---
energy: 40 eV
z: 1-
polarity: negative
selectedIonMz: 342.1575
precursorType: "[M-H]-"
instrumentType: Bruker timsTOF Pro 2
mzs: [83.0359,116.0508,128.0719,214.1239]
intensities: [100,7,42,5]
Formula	C17H21N5O3
Smiles	Cc1nnnn1C(Cc1ccccc1)C(=O)N1CCCC(C(=O)O)C1
